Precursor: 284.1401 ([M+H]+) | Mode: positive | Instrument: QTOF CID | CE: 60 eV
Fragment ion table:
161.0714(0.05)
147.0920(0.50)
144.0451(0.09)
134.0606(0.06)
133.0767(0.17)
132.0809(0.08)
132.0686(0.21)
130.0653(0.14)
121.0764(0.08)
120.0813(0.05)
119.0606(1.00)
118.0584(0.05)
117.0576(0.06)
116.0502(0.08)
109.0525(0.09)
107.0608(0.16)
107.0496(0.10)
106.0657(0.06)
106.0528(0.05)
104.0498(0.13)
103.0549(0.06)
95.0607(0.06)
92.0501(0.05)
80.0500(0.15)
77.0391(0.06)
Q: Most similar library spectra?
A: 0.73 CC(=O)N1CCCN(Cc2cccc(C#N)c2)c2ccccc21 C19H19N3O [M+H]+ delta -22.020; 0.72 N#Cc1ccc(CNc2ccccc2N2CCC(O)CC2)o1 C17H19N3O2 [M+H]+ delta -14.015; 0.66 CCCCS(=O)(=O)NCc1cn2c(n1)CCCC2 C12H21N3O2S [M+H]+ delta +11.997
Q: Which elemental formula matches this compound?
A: C16H17N3O2
Q: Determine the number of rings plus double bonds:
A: 10
Q: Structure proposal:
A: O=C(Nc1ccc(O)cc1)c1ccnc(C2CCCC2)n1
